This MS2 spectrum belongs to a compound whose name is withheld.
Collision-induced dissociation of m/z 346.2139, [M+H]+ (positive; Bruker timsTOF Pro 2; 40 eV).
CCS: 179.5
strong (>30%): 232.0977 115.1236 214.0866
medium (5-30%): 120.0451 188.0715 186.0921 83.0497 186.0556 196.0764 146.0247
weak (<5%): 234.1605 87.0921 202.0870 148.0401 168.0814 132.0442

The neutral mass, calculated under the [M+H]+ assumption, is 346.2139 - 1.0073 = 345.2066 Da.
Candidates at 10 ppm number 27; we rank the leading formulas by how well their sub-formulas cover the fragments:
C19H27N3O3 +4.0 ppm, 98%
C12H27N9OS +2.0 ppm, 93%
C14H28ClN7O +6.5 ppm, 83%
C9H25F2N9O3 +5.2 ppm, 81%
C13H28N7O2P +7.0 ppm, 79%
C19H27N3O3 (+4.0 ppm, RDBE 8) gives the best fit to the product ions.
Breaking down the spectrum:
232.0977 C13H14NO3+, loss of C6H14N2
214.0866 C13H12NO2+, loss of C6H16N2O
188.0715 C11H10NO2+, loss of C8H18N2O
120.0451 C7H6NO+, loss of C12H22N2O2
115.1236 C6H15N2+, loss of C13H13NO3
The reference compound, CN1CCCN(C(=O)c2ccccc2NC(=O)C2CCOCC2)CC1, has the formula C19H27N3O3.
Some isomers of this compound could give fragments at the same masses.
